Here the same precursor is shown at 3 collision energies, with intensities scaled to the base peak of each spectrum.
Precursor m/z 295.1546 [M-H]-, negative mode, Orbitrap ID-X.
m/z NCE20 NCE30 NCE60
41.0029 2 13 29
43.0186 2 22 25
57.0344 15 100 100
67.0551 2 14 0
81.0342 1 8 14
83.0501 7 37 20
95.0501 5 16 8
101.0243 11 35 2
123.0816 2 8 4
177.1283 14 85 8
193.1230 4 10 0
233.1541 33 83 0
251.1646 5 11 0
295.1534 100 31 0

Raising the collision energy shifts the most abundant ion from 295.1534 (C16H23O5-) to 57.0344 (C3H5O-).
1. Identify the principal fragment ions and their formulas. 251.1646 C15H23O3-; 233.1541 C15H21O2-; 177.1283 C12H17O-; 101.0243 C4H5O3-; 95.0501 C6H7O-; 83.0501 C5H7O-; 81.0342 C5H5O-; 67.0551 C5H7-
2. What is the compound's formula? C16H24O5
3. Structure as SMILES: CC(=O)CCCC=CC1CC(O)CC1C(O)C=CC(=O)O
